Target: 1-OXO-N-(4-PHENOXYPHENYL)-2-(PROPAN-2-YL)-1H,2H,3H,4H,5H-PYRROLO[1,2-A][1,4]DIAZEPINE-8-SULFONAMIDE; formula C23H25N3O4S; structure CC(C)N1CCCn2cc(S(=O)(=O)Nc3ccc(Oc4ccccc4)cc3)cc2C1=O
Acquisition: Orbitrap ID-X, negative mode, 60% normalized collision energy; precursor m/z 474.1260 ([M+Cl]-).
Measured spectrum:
149.072 / 7 C8H9N2O-
191.118 / 40 C11H15N2O-
255.080 / 100
361.110 / 19
396.102 / 28 C20H18N3O4S-
438.148 / 59 C23H24N3O4S-
